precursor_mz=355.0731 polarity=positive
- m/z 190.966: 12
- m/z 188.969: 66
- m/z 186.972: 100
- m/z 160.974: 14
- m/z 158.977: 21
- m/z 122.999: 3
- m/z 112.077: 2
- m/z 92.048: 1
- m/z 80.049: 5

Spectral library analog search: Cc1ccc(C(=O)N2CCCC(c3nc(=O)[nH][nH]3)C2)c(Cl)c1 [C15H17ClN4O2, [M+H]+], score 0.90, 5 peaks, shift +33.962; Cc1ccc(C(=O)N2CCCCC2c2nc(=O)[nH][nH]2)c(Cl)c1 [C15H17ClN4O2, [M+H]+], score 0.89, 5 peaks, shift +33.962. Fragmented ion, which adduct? [M+H]+. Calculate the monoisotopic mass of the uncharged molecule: 354.0650. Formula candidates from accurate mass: C11H19N2O7PS (+2.2 ppm), C15H16Cl2N4O2 (+2.2 ppm), C12H20Cl2N4O2S (-7.3 ppm); 146 CHNOPSFCl formulas within 10 ppm. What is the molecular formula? C15H16Cl2N4O2. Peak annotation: 186.972 C8H5Cl2O+; 158.977 C7H5Cl2+; 80.049 C5H6N+. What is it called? 4-[(3S,4S)-1-(2,3-dichloro-4-methylbenzoyl)-4-methoxypyrrolidin-3-yl]-1H-1,2,3-triazole. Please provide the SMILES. COC1CN(C(=O)c2ccc(C)c(Cl)c2Cl)CC1c1c[nH]nn1. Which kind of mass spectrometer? Bruker timsTOF Pro 2. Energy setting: 40 eV. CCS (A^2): 177.4.
